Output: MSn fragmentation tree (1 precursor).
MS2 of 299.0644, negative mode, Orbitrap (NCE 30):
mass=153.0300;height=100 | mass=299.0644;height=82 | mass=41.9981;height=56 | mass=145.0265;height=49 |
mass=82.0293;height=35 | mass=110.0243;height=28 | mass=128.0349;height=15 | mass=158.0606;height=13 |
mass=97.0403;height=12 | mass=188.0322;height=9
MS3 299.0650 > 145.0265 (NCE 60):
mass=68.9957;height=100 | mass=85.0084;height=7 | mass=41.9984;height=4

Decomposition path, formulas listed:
C13H10F3N2O3- -(C6H6N2O3)-> C7H4F3-
adduct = [M-H]-
formula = C13H11F3N2O3
smiles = O=C1CCC(NC(=O)c2ccccc2C(F)(F)F)C(=O)N1
